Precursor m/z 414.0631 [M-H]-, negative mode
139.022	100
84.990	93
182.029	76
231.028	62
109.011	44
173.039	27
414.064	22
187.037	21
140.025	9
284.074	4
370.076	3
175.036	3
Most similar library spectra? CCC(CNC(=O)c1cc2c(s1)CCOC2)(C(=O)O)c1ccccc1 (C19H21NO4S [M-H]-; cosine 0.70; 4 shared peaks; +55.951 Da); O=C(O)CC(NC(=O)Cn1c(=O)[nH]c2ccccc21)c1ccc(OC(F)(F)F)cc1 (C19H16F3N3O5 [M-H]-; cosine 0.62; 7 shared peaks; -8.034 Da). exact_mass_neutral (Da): 415.0701. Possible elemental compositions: C18H16F3NO5S (+0.6 ppm), C19H12F3N5OS (-2.6 ppm), C16H10FN7O6 (+6.5 ppm), C13H14F5N5O3S (-8.1 ppm), C11H19ClFN7O3S2 (+9.7 ppm); 234 CHNOPSFCl formulas within 10 ppm. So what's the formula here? C18H16F3NO5S. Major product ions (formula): 370.076 C17H15F3NO3S-, 187.037 C9H6F3O-, 139.022 C7H7OS-, 109.011 C6H5S-, 84.990 CF3O-. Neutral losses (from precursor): CO2 (carbon dioxide) to 370.076. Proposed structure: O=C(O)CC(NC(=O)c1cc2c(s1)CCOC2)c1ccc(OC(F)(F)F)cc1. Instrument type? Bruker timsTOF Pro 2. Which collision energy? 40 eV. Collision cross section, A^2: 200.8.
